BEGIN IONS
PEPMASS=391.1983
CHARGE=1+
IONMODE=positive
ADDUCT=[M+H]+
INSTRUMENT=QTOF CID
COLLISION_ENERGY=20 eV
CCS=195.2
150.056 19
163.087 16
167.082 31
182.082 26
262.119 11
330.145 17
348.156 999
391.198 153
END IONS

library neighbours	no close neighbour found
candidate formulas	C19H26N4O5 (+1.8 ppm), C24H29ClF2 (-4.0 ppm), C19H31FO5S (+8.7 ppm); 88 CHNOPSFCl formulas within 10 ppm
formula	C19H26N4O5
fragments	348.156 C17H22N3O5+; 167.082 C8H11N2O2+
smiles	C1CC1c1nc(C)c(C(=O)NCC2(O)CN(C(=O)C3CCC(=O)N(C)C3)C2)o1
